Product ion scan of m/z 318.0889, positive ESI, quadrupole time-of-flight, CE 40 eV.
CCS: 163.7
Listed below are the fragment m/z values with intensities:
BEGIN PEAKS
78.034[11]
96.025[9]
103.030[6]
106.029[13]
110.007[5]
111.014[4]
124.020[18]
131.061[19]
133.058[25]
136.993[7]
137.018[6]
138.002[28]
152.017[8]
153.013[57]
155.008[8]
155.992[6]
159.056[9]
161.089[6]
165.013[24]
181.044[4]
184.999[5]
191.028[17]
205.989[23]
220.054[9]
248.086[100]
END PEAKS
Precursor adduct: [M+H]+
Which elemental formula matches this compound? C13H14F3N3OS
2D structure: CCN(CC(C)C#N)C(=O)c1cccnc1SC(F)(F)F
